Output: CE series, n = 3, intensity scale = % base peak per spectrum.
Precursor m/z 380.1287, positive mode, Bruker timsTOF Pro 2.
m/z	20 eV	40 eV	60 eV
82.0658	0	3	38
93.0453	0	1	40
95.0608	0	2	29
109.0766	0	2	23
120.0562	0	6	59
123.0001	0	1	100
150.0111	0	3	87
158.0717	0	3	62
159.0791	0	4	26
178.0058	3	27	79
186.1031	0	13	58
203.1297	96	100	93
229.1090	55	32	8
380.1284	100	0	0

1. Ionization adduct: [M+H]+
2. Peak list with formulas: 229.1090 C12H13N4O+, 203.1297 C11H15N4+, 186.1031 C11H12N3+, 178.0058 C9H5ClNO+, 158.0717 C9H8N3+, 150.0111 C8H5ClN+, 120.0562 C6H6N3+, 82.0658 C5H8N+
3. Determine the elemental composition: C20H18ClN5O
4. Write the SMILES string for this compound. O=C(c1cc2cc(Cl)ccc2[nH]1)N1CCC(c2nnc3ccccn23)CC1
5. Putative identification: 5-chloro-2-(4-{[1,2,4]triazolo[4,3-a]pyridin-3-yl}piperidine-1-carbonyl)-1H-indole
